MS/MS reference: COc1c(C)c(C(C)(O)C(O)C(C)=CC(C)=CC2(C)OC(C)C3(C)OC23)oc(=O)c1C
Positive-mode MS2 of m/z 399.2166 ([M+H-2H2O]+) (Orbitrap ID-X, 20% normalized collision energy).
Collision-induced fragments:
s above 30% of base peak at m/z 197.081 [C10H13O4+] 203.143 [C14H19O+].
m 5-30% at m/z 153.055 [C8H9O3+] 155.070 [C8H11O3+] 161.096 [C11H13O+] 169.086 [C9H13O3+] 171.117 [C13H15+] 185.133 [C14H17+] 189.128 [C13H17O+] 190.136 [C13H18O+] 231.029 315.197 [C20H27O3+] 339.196 [C22H27O3+] 357.208 [C22H29O4+] 381.208 [C24H29O4+] 399.218 [C24H31O5+].
